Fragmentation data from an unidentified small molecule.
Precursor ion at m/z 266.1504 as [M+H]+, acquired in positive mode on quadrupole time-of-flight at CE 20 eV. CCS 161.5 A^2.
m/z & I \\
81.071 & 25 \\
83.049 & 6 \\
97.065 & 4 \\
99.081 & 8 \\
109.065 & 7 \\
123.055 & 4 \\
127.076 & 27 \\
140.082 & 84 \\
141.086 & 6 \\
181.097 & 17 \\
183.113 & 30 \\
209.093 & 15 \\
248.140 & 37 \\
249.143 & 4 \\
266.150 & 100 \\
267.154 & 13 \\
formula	C13H19N3O3
smiles	O=C(Cc1noc(C2CCCOCC2)n1)NC1CC1
